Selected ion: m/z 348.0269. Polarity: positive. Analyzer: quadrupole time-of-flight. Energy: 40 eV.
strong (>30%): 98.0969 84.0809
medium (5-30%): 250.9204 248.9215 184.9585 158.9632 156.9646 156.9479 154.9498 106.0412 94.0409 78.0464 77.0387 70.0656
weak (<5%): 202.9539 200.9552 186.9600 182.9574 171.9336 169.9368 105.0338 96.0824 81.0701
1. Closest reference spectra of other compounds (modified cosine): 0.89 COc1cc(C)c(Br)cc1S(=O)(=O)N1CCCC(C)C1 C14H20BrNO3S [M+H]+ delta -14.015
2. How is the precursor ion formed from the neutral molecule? [M+H]+
3. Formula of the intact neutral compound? C13H18BrNO3S
4. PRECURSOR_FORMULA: C13H19BrNO3S+
5. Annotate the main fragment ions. 154.9498 C6H4Br+; 98.0969 C6H12N+; 84.0809 C5H10N+
6. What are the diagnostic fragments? 84.0809 = tetrahydropyridinium (piperidine type); 77.0387 = phenyl
7. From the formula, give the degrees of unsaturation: 5
8. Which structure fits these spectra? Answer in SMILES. COc1ccc(Br)cc1S(=O)(=O)N1CCCC(C)C1
